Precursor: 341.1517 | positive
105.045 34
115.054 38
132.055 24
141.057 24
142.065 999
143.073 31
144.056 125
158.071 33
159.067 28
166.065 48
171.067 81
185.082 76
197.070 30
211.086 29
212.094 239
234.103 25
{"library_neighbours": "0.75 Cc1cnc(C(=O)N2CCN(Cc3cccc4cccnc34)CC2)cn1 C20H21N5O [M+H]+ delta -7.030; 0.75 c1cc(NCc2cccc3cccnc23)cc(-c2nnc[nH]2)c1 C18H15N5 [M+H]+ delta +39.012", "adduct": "[M+H]+", "candidate_formulas": "C10H25N6O3PS (-0.7 ppm), C14H26FO6P (-2.0 ppm), C20H16N6 (+2.3 ppm); 29 CHNOPSFCl formulas within 5 ppm", "formula": "C20H16N6", "fragments": "212.094 C11H10N5+, 143.073 C10H9N+, 142.065 C10H8N+", "name": "NVP-BVU972", "smiles": "c12ccc(Cc3cnc4ccc(-c5cnn(C)c5)nn34)cc1cccn2", "instrument": "Orbitrap ID-X", "collision_energy": "NCE 60"}
